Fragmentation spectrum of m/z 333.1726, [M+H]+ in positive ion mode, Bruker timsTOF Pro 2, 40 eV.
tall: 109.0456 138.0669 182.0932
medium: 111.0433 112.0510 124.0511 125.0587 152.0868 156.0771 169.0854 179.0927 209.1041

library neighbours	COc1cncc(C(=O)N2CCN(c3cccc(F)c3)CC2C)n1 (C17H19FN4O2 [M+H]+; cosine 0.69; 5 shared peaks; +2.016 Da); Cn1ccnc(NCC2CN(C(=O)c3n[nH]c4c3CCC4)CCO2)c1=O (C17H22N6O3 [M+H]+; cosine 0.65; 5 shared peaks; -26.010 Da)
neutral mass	332.1649
candidate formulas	C17H21FN4O2 (+1.4 ppm), C12H22ClFN8 (+4.0 ppm), C20H20N4O (+4.9 ppm), C12H21F5N4O (+5.3 ppm); 40 CHNOPSFCl formulas within 10 ppm
formula	C17H21FN4O2
fragments	182.0932 C8H12N3O2+, 156.0771 C6H10N3O2+, 109.0456 C7H6F+
diagnostic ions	109.0456 = fluorobenzyl
smiles	OCCOc1cncc(N2CCN(Cc3cccc(F)c3)CC2)n1
